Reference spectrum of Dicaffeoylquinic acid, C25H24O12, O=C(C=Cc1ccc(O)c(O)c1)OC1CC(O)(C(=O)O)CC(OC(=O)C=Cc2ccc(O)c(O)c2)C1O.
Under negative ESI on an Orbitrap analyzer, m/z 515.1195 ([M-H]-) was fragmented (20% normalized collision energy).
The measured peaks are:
353.087 100 C16H17O9-
191.055 9 C7H11O6-
179.034 7 C9H7O4-
